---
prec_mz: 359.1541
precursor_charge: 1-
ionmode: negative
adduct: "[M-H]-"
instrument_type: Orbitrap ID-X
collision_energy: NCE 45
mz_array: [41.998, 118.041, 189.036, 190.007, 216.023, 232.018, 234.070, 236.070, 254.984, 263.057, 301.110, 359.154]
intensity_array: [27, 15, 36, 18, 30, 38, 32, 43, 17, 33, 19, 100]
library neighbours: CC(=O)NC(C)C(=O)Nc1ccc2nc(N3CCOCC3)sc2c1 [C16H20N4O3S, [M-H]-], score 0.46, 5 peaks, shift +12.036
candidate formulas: C15H22F2N4O4 (+1.3 ppm), C18H24N4O2S (-1.7 ppm), C13H24F4N4OS (+1.9 ppm), C19H25N2O3P (+3.0 ppm); 38 CHNOPSFCl formulas within 5 ppm
formula: C18H24N4O2S
fragments: 234.070 C11H12N3OS-, 232.018 C10H6N3O2S-, 216.023 C10H6N3OS-
diagnostic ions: 41.998 = cyanate
rdbe: 9
smiles: O=C(Nc1ccc2nc(N3CCOCC3)sc2c1)C1CCCC(N)C1
